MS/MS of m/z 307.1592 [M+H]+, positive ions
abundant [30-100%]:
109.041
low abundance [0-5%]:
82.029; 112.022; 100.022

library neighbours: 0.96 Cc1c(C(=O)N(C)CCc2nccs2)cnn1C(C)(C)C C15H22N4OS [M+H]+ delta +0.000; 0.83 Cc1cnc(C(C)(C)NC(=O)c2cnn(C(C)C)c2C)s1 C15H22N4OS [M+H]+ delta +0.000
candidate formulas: C15H22N4OS (+1.6 ppm), C10H17F3N8 (-3.0 ppm), C13H24FN2O3P (+3.5 ppm), C14H26O5S (+6.0 ppm), C7H21ClF2N8O (+7.9 ppm); 25 CHNOPSFCl formulas within 10 ppm
formula: C15H22N4OS
fragments: 112.022 C5H6NS+, 109.041 C5H5N2O+, 82.029 C4H4NO+
smiles: Cc1nn(C(C)(C)C)cc1C(=O)N(C)CCc1nccs1
instrument: Bruker timsTOF Pro 2
collision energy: 60 eV
ccs: 179.0
